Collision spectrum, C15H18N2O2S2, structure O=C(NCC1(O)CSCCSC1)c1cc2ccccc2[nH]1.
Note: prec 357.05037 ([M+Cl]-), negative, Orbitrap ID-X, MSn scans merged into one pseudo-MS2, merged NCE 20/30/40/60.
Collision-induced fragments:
58.99583 (Intensität 0.15) <C2H3S->
116.05052 (Intensität 0.44) <C8H6N->
197.07159 (Intensität 0.23) <C12H9N2O->
209.07156 (Intensität 0.10) <C13H9N2O->
215.08213 (Intensität 0.15) <C12H11N2O2->
227.08256 (Intensität 0.09) <C13H11N2O2->
321.07366 (Intensität 1.00) <C15H17N2O2S2->
357.04987 (Intensität 0.09)
